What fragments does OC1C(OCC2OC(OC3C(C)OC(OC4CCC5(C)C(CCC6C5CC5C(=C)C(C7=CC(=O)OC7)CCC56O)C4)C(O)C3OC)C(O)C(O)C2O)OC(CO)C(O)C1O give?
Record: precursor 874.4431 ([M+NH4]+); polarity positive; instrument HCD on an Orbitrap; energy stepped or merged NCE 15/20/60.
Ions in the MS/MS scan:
85.0281: 615 | 91.0540: 750 | 129.0543: 545 | 221.0659: 291 | 273.0973: 193 |
323.1338: 1000 | 346.1493: 468 | 373.2375: 640
